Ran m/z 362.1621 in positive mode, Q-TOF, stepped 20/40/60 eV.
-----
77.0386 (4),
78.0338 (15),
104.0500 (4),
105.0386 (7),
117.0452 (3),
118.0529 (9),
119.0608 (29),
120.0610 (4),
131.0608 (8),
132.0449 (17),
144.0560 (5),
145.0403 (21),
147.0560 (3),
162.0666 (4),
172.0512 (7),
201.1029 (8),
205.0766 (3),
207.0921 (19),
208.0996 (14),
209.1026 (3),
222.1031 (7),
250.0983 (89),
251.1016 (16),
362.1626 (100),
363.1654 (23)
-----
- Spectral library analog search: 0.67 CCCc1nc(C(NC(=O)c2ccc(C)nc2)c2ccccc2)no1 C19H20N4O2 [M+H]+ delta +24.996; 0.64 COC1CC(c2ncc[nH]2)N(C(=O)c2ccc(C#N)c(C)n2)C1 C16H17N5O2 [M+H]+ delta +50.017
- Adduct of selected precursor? [M+H]+
- Neutral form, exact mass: 361.1539
- Formula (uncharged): C20H19N5O2
- Major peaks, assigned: 250.0983 C15H12N3O+; 145.0403 C8H5N2O+; 119.0608 C7H7N2+
- SMILES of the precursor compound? c1ccc2ncc(C(=O)NC(c3ccccc3)c3noc(CCC)n3)n2c1
- Which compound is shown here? N-[phenyl(5-propyl-1,2,4-oxadiazol-3-yl)methyl]imidazo[1,2-a]pyridine-3-carboxamide
